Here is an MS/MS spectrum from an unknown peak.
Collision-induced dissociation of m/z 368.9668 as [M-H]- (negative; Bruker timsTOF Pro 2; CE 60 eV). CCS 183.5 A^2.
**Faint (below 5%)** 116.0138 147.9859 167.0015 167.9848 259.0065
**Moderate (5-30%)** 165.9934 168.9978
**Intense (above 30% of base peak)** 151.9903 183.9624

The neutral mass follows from [M-H]- as 368.9668 + 1.0073 = 369.9741 Da.
157 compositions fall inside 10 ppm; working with C15H9Cl2FN2O2S (-1.4 ppm; RDBE 11).
Going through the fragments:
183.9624 C7H3ClNOS-, loss of C8H5ClFNO
151.9903 C7H3ClNO-, loss of C8H5ClFNOS
147.9859 C7H2NOS-, loss of C8H6Cl2FNO
116.0138 C7H2NO-, loss of C8H6Cl2FNOS
Structure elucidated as c1c(Cl)ccc2oc(SCC(=O)Nc3ccc(F)cc3Cl)nc12; its formula is C15H9Cl2FN2O2S.
Be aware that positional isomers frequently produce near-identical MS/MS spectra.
